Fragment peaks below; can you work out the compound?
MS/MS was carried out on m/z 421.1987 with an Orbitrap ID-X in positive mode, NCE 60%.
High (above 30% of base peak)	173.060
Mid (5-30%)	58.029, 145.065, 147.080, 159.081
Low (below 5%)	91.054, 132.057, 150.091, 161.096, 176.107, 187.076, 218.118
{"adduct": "[M+H]+", "formula": "C22H24N6O3", "smiles": "COc1ccc(C2C(C(=O)NCc3nnnn3-c3ccccc3)CCC(=O)N2C)cc1"}
